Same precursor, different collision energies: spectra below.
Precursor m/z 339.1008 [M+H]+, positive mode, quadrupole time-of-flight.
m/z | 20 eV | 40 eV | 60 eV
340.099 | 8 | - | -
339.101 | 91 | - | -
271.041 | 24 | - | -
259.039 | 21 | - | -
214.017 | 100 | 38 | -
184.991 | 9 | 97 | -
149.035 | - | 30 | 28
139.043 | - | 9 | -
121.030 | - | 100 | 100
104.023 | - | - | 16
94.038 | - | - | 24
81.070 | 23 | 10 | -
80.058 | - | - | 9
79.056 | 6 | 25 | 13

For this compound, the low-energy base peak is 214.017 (C8H8NO4S+) and the high-energy base peak is 121.030 (C7H5O2+).
Provide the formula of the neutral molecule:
C15H18N2O5S
Deduced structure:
O=C(O)c1ccc(S(=O)(=O)NCC(=O)N2CCC3CC3C2)cc1
